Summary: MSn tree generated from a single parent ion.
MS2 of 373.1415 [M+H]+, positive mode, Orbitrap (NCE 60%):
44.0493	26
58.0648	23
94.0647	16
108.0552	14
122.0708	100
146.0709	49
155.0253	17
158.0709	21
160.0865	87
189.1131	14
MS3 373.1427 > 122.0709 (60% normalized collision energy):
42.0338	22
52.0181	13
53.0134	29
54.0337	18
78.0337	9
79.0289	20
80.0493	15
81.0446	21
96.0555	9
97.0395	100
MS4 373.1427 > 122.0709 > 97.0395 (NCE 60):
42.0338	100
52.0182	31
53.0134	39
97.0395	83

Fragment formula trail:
C19H22ClN4O2+ -(C13H14ClNO2)-> C6H8N3+
{"formula": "C19H21ClN4O2", "smiles": "Cc1cc(OCC(=O)N2CC3CN(c4ncccn4)CC3C2)ccc1Cl"}
